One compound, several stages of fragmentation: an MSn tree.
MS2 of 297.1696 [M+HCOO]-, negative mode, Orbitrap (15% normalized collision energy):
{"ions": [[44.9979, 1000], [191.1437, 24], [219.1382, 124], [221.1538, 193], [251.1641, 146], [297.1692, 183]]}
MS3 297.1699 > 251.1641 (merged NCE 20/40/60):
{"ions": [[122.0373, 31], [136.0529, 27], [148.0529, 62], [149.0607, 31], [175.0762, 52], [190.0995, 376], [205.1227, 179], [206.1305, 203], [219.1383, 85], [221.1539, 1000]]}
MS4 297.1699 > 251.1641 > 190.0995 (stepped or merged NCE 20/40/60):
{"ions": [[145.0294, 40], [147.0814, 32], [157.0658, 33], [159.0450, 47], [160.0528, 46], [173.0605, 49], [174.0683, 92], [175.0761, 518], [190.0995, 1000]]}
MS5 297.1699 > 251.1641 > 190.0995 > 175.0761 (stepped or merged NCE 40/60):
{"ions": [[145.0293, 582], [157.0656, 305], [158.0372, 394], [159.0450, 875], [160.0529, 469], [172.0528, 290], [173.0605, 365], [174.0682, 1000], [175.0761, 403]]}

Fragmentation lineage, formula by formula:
C16H25O5- -(CH2O2)-> C15H23O3- -(C3H9O)-> C12H14O2- -(CH3)-> C11H11O2-
Formula	C15H24O3
Np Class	Terpenoids / Sesquiterpenoids
Smiles	CC1=CC(=O)C2C(C)(C)CCCC2(C)C1(O)CO
Name	9alpha,11-Dihydroxydrim-7-en-6-one
Reported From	Aspergillus ustus
